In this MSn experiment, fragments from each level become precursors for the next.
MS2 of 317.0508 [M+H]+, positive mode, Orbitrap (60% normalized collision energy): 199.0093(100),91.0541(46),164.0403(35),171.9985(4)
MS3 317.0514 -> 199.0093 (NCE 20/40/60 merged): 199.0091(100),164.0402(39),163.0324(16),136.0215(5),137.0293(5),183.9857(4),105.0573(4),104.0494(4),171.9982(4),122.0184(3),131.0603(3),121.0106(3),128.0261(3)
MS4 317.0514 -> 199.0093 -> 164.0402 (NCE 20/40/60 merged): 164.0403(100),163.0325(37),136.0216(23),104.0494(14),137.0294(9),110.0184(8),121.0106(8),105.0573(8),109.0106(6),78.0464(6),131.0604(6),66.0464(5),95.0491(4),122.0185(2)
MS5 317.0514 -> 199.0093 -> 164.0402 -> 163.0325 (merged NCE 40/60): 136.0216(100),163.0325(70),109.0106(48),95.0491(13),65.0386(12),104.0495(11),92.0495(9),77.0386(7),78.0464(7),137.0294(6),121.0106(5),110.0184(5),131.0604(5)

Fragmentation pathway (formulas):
C16H14ClN2OS+ -(C8H6O)-> C8H8ClN2S+ -(Cl)-> C8H8N2S+ -(H)-> C8H7N2S+
MolecularFormula: C16H13ClN2OS
Structure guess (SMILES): Cc1cc2sc(NC(=O)Cc3ccccc3)nc2cc1Cl
